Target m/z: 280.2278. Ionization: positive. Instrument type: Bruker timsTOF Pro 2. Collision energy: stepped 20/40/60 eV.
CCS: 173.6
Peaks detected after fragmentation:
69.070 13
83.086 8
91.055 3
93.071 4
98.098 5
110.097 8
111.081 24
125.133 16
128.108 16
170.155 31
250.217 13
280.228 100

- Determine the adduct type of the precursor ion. [M+H-CH3OH]+
- Write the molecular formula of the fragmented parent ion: C17H30NO2+
- Assigned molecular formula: C18H33NO3
- List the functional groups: amide; methoxy
- Top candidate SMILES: COC1(C(C)NC(=O)C2CC(C)CC(C)(C)C2)CCOCC1
- Name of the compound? N-[1-(4-methoxyoxan-4-yl)ethyl]-3,3,5-trimethylcyclohexane-1-carboxamide
